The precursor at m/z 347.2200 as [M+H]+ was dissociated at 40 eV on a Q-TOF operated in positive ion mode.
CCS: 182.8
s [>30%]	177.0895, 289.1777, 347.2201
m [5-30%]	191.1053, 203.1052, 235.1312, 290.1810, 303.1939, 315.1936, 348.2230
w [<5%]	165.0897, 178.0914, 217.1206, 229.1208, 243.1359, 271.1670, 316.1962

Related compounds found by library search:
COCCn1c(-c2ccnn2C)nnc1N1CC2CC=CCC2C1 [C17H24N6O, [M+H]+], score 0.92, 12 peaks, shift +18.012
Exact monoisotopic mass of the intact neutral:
346.2117
Neutral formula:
C17H26N6O2
Key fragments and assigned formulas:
315.1936 C16H23N6O+; 289.1777 C14H21N6O+; 235.1312 C10H15N6O+; 203.1052 C9H11N6+; 177.0895 C7H9N6+
Can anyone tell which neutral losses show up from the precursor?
CH4O (methanol) to 315.1936
Any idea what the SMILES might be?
COCCn1c(-c2ccnn2C)nnc1N1CCC2(CCCOC2)C1
